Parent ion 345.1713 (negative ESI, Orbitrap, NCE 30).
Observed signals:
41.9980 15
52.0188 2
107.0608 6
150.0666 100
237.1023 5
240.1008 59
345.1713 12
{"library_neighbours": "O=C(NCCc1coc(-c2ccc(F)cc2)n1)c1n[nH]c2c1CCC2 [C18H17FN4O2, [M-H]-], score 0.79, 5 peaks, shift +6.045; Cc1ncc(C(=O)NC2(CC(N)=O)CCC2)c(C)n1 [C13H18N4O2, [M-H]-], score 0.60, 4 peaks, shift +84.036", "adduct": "[M-H]-", "formula": "C21H22N4O", "fragments": "240.1008 C13H12N4O-, 237.1023 C15H13N2O-, 150.0666 C7H8N3O-, 107.0608 C6H7N2-, 41.9980 CNO-", "smiles": "Cc1ccc(CC(NC(=O)c2n[nH]c3c2CCC3)c2ccccn2)cc1"}
